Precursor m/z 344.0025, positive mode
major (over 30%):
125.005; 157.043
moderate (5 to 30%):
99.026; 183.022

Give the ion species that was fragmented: [M+H]+. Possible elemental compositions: C13H11Cl2N3O2S (+0.9 ppm), C17H7F2NOS2 (+4.4 ppm), C11H7ClF5N3S (-5.0 ppm); 54 CHNOPSFCl formulas within 5 ppm. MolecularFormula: C13H11Cl2N3O2S. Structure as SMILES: Cc1ccsc1C(=O)NNC(=O)Nc1ccc(Cl)c(Cl)c1. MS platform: Orbitrap ID-X. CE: NCE 20.
